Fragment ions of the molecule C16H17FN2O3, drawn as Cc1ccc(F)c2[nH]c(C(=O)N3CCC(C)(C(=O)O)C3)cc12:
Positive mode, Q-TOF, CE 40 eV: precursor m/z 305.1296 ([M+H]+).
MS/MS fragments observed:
82.065; 6 [C5H8N+] / 84.081; 52 [C5H10N+] / 112.076; 22 [C6H10NO+] / 121.045; 18 / 130.087; 22 [C6H12NO2+] /
148.056; 49 [C9H7FN+] / 176.051; 100 [C10H7FNO+] / 181.065; 5
Ion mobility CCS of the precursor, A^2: 170.1
